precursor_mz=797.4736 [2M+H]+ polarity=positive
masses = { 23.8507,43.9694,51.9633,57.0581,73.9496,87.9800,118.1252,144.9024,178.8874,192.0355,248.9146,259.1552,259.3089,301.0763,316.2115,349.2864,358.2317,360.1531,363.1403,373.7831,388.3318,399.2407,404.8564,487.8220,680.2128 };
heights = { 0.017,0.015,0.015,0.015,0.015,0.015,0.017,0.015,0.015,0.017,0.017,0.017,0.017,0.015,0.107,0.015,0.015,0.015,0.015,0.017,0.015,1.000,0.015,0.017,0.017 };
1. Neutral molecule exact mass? 398.2318
2. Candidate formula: C22H30N4O3
3. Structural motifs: amide, methoxy, benzene ring, piperidine
4. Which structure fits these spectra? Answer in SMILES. CCc1nc(C2CCN(C(=O)c3ccc(OC4CCCC4)c(OC)c3)CC2)n[nH]1
5. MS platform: Bruker timsTOF Pro 2
6. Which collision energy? 20 eV
7. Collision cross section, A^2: 276.4
